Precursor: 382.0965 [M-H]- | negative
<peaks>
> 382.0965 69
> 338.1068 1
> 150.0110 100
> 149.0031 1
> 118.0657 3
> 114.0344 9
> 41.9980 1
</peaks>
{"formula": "C20H18ClN3O3", "fragments": "150.0110 C8H5ClN-; 114.0344 C8H4N-", "smiles": "CC(NC(=O)c1cc2cc(Cl)ccc2[nH]1)c1cccc(N2CCOC2=O)c1", "name": "5-chloro-N-{1-[3-(2-oxo-1,3-oxazolidin-3-yl)phenyl]ethyl}-1H-indole-2-carboxamide", "instrument": "Orbitrap ID-X", "collision_energy": "NCE 20/45/60 merged"}
